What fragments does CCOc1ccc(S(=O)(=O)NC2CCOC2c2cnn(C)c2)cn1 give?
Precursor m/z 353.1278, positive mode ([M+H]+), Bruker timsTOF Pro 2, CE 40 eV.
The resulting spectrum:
77.0391	711
84.0451	310
94.0294	391
95.0608	440
107.0373	529
107.0611	216
109.0769	333
122.0607	890
123.0591	316
136.0879	937
141.9962	520
150.1028	374
157.9912	217
167.1060	999
175.0181	246
186.0227	532
CCS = 185.8
